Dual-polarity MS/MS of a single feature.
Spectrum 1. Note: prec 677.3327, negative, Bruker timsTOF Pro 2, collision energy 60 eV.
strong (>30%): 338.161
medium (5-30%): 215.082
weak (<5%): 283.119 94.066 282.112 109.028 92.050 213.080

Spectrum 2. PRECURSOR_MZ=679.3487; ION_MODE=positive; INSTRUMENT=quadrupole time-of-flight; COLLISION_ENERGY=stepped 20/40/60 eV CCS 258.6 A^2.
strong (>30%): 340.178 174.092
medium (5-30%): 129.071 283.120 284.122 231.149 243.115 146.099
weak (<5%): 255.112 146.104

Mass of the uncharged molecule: 339.1700 from 677.3327 as [2M-H]-, 339.1707 from 679.3487 as [2M+H]+.
1. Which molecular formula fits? C18H21N5O2
2. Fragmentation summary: from the [2M+H]+ precursor, 340.178 C18H22N5O2+, 283.120 C15H15N4O2+, 231.149 C14H19N2O+, 174.092 C11H12NO+, 129.071 C10H9+
3. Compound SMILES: N(C(=O)c1ccc(CN(C(=O)c2n[nH]nc2C)C2CC2)cc1)C1CC1
